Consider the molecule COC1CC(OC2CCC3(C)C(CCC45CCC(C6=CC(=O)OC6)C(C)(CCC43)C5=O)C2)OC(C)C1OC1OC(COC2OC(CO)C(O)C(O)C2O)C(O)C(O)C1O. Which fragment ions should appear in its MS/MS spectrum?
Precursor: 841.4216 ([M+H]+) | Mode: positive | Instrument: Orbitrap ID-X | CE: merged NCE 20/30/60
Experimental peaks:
85.028, 17 / 95.049, 19 / 113.059, 100 / 145.049, 23 / 145.086, 14 / 337.216, 11 / 355.227, 35 / 373.238, 87.
